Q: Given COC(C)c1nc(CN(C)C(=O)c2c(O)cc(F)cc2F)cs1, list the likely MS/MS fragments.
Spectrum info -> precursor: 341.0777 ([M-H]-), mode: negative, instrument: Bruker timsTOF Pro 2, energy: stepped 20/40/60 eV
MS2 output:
> 30 %: [341.0782]
5–30 %: [236.0194,129.0163,202.0311,153.0490,321.0726,128.0083,193.0131]
≤ 5 %: [306.0485,186.0379,138.0255]
Ion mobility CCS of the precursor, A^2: 180.2
